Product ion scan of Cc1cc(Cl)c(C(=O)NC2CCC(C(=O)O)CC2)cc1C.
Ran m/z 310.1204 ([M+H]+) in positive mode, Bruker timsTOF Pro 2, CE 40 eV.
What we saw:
mz,intensity
79.055,26
81.070,89
103.055,55
105.070,59
139.032,144
141.047,145
167.026,999
184.053,76
CCS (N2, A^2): 172.5
